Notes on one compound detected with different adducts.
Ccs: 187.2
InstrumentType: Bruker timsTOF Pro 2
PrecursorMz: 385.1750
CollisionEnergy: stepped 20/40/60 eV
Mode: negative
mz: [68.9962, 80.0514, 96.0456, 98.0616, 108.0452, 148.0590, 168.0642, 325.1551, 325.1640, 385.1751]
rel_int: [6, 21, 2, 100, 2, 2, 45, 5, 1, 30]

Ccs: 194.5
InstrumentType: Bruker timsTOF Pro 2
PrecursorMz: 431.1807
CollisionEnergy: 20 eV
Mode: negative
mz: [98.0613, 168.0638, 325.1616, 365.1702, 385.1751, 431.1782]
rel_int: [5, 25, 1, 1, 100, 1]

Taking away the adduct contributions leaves 386.1823 from 385.1750 as [M-H]-, 386.1825 from 431.1807 as [M+HCOO]-.
What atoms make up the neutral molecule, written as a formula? C19H25F3N2O3. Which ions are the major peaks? from the [M+HCOO]- precursor, 385.1751 C19H24F3N2O3-, 168.0638 C6H9F3NO-, 98.0613 C5H8NO-. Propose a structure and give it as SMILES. CC1C(C(F)(F)F)OCCN1C(=O)NCC1(c2ccccc2)CCOCC1.
